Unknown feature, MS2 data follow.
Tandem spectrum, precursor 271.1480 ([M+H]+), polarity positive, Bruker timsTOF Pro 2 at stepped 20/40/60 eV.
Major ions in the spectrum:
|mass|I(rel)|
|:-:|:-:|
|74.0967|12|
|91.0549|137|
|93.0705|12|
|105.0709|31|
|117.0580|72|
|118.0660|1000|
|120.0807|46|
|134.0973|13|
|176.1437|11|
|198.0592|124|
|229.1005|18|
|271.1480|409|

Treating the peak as [M+H]+ leaves a neutral of 271.1480 - 1.0073 = 270.1407 Da.
Considering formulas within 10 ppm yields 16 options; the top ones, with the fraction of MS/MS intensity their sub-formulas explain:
C11H16F2N6 +1.0 ppm, 100%
C13H22N2O2S +1.9 ppm, 100%
C8H17F3N6O -3.2 ppm, 77%
C10H20F2N2O4 +6.0 ppm, 82%
Peak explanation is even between C13H22N2O2S and C11H16F2N6. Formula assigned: C13H22N2O2S (+1.9 ppm, RDBE 4).
Observed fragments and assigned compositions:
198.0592 C9H12NO2S+, loss of C4H11N
120.0807 C8H10N+, loss of C5H13NO2S
118.0660 C8H8N+, loss of C5H15NO2S
117.0580 C8H7N+, loss of C5H16NO2S
91.0549 C7H7+, loss of C6H16N2O2S; benzyl/tropylium
Each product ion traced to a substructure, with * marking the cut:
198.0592 *Cc1ccccc1CNS(C)(=O)=O
The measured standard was N-[(2-{[methyl(propan-2-yl)amino]methyl}phenyl)methyl]methanesulfonamide (C13H22N2O2S), SMILES CC(C)N(C)Cc1ccccc1CNS(C)(=O)=O.
